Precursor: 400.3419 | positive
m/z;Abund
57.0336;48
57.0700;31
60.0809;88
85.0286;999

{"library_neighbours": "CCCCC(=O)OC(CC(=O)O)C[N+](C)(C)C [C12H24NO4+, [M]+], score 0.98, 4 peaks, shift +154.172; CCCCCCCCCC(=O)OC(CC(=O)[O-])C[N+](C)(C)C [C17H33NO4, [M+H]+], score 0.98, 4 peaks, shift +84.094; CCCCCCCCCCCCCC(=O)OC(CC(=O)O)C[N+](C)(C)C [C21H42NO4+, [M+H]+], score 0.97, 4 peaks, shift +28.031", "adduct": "[M]+", "formula": "C23H46NO4+", "fragments": "85.0286 C4H5O2+; 60.0809 C3H10N+; 57.0700 C4H9+; 57.0336 C3H5O+", "class": "Lipids and lipid-like molecules > Fatty Acyls > Fatty acid esters", "np_class": "Fatty acids > Fatty esters", "smiles": "CCCCCCCCCCCCCCCC(=O)OC(CC(=O)O)C[N+](C)(C)C", "name": "Palmitoylcarnitine", "main_genus": "Homo", "instrument": "Orbitrap ID-X", "collision_energy": "NCE 60"}
